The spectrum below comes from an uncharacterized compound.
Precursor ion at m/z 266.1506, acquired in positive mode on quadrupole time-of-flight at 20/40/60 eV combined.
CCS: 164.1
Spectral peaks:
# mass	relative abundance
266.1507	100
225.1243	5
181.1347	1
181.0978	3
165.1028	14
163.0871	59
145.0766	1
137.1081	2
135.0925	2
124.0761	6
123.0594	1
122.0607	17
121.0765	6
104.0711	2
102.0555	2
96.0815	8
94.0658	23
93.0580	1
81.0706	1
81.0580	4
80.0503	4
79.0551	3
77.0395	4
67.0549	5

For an [M+H]+ ion, the uncharged species has mass 266.1506 - 1.0073 = 265.1433 Da.
Of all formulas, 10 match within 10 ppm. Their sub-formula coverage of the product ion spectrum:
C13H19N3O3 +2.6 ppm, 93%
C11H21F2N3S +3.4 ppm, 28%
C8H20ClN7O +5.8 ppm, 54%
C7H20N7O2P +6.5 ppm, 84%
C11H16FN7 -6.8 ppm, 31%
best_formula=C13H19N3O3 ppm_error=+2.6 rdbe=6
My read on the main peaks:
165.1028 C9H13N2O+, loss of C4H7NO2
163.0871 C9H11N2O+, loss of C4H9NO2
121.0765 C7H9N2+, loss of C6H11NO3
Bond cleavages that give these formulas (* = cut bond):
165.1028 *C(=O)c1cnc(C)nc1C(C)C
163.0871 *C(=O)c1cnc(C)nc1C(C)C
Everything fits N(CC)(CC(=O)O)C(=O)c1cnc(C)nc1C(C)C, a C13H19N3O3 molecule.
